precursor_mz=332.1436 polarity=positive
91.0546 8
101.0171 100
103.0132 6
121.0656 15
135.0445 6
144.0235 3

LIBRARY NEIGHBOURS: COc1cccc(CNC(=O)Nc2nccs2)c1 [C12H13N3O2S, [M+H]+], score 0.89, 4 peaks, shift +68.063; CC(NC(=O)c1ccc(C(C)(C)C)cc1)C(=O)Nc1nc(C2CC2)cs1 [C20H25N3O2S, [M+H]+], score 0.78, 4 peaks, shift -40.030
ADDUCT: [M+H]+
FORMULA: C17H21N3O2S
FRAGMENTS: 121.0656 C8H9O+, 101.0171 C3H5N2S+, 91.0546 C7H7+
SMILES: COc1ccccc1C1(CNC(=O)c2snnc2C)CCCC1
INSTRUMENT: Bruker timsTOF Pro 2
COLLISION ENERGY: 40 eV
CCS: 177.8
